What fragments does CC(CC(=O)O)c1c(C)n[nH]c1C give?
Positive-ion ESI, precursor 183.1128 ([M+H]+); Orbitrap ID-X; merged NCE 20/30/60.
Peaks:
42.0338 (6), 43.0178 (5), 45.0335 (6), 56.0494 (7), 57.0696 (8), 68.0494 (5), 82.0651 (5), 97.0758 (22), 109.0394 (4), 123.0915 (100), 127.0500 (17), 183.1128 (85)
